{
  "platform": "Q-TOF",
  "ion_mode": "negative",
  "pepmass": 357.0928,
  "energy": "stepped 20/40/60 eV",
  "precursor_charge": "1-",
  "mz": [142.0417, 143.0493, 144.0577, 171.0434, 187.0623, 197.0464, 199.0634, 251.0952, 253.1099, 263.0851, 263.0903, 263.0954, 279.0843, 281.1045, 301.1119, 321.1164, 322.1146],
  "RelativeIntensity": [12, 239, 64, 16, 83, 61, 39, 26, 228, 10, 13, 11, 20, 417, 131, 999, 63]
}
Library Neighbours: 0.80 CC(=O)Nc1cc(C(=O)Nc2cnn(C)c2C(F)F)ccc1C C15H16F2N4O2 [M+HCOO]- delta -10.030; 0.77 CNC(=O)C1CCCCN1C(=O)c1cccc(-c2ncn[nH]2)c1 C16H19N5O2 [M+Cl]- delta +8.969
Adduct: [M+Cl]-
Neutral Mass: 322.1241
Formula: C15H16F2N4O2
Fragments: 321.1164 C15H15F2N4O2-; 301.1119 C15H14FN4O2-; 281.1045 C15H13N4O2-; 253.1099 C14H13N4O-; 197.0464 C10H5N4O-; 187.0623 C9H7N4O-; 143.0493 C10H7O-
Name: 4-(difluoromethyl)-1-[3-(1H-1,2,4-triazol-5-yl)benzoyl]piperidin-4-ol
Smiles: O=C(c1cccc(-c2ncn[nH]2)c1)N1CCC(O)(C(F)F)CC1
